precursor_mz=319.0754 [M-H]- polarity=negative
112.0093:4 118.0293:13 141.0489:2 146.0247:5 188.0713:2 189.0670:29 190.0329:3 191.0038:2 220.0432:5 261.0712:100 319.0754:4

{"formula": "C15H16N2O4S", "precursor_ion": "C15H15N2O4S-", "groups": "carboxylic acid, amide, benzene ring, thiazole", "smiles": "CCN(C(=O)c1cccc(OCC(=O)O)c1)c1nc(C)cs1", "instrument": "Bruker timsTOF Pro 2", "collision_energy": "stepped 20/40/60 eV", "ccs": "198.1"}
